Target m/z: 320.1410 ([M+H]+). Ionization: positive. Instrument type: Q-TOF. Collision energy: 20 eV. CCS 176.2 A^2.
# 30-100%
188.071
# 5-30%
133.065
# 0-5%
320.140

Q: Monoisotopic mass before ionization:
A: 319.1332
Q: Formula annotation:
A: C16H18FN3O3
Q: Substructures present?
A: amide, methoxy, tertiary amine, benzene ring, pyrrolidine
Q: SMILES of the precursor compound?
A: COc1ccc(-c2cnc(CN3CC(F)CC3C(N)=O)o2)cc1
